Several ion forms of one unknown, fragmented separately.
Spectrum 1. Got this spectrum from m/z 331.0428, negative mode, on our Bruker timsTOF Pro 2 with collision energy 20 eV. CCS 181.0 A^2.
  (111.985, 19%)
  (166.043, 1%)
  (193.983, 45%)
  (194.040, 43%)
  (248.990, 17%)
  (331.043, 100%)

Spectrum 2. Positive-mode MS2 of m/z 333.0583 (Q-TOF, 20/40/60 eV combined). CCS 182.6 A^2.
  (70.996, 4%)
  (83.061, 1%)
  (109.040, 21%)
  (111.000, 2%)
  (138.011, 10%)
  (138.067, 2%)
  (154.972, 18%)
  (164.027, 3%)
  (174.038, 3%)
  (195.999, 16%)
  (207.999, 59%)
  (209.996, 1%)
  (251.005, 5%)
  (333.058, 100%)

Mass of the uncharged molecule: 332.0501 from 331.0428 as [M-H]-, 332.0510 from 333.0583 as [M+H]+.
Question: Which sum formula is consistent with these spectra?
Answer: C15H13ClN4OS
Question: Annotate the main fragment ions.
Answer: from the [M+H]+ precursor, 251.005 C11H8ClN2OS+; 207.999 C10H7ClNS+; 195.999 C9H7ClNS+; 109.040 C5H5N2O+
Question: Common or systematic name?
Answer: N-{[2-(4-chlorophenyl)-1,3-thiazol-5-yl]methyl}-1-methyl-1H-pyrazole-5-carboxamide
Question: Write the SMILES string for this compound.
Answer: s1c(CNC(=O)c2ccnn2C)cnc1-c1ccc(Cl)cc1
